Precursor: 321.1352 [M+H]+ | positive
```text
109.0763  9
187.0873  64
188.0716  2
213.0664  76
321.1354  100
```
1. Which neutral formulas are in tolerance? C11H21F4N2O2P (+0.8 ppm), C9H18FN8O2P (+1.5 ppm), C18H16N4O2 (+1.9 ppm), C11H21N4O5P (+9.3 ppm); 51 CHNOPSFCl formulas within 10 ppm
2. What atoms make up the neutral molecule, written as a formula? C18H16N4O2
3. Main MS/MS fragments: 213.0664 C12H9N2O2+; 187.0873 C11H11N2O+; 109.0763 C6H9N2+
4. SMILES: n1ccc(NC(=O)NCc2ccncc2)cc1Oc1ccccc1
5. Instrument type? Bruker timsTOF Pro 2
6. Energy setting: 20 eV
7. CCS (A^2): 181.1
